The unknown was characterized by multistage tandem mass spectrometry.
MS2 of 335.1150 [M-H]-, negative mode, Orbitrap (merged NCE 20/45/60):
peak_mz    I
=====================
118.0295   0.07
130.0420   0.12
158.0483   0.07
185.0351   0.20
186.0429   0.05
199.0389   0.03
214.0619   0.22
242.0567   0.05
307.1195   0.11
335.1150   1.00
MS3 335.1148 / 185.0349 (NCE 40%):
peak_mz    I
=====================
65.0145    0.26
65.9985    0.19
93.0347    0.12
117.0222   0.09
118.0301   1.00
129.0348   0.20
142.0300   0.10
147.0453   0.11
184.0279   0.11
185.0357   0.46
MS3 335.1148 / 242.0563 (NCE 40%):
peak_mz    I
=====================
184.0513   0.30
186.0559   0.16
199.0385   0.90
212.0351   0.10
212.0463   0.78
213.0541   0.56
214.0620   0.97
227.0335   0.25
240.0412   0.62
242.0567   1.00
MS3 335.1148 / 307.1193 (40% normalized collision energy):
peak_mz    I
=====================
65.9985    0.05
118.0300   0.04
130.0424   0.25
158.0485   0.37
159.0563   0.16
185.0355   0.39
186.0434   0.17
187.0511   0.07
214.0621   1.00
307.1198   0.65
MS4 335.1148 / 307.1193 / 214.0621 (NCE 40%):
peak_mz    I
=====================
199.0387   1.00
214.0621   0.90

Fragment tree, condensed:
C18H15N4O3-, minus C8H10N2O gives C10H5N2O2-
C18H15N4O3-, minus C6H7N gives C12H8N3O3-
C18H15N4O3-, minus CO gives C17H15N4O2-, minus C6H7N gives C11H8N3O2-
Chemical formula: C18H16N4O3. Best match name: 5-(1,3-dioxaindan-5-yl)-N-methyl-N-[(pyridin-4-yl)methyl]-1H-pyrazole-4-carboxamide. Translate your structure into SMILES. CN(Cc1ccncc1)C(=O)c1cn[nH]c1-c1ccc2c(c1)OCO2.
